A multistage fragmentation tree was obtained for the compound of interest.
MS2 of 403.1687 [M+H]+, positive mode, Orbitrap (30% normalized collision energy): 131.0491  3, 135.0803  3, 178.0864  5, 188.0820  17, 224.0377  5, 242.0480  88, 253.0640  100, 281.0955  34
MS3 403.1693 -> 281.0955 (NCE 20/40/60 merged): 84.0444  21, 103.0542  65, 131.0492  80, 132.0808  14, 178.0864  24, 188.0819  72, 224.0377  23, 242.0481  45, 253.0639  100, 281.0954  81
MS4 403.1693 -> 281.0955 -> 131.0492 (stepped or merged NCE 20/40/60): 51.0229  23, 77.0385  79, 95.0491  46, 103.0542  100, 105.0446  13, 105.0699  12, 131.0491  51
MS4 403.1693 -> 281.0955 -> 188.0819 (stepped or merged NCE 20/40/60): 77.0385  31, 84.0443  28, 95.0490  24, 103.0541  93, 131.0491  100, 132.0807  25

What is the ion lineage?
C21H27N2O4S+ -(C8H10O)-> C13H17N2O3S+ -(C4H10N2O2S)-> C9H7O+
{"formula": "C21H26N2O4S", "smiles": "CCc1ccc(OCCCNS(=O)(=O)c2ccc(C3CNC(=O)C3)cc2)cc1"}
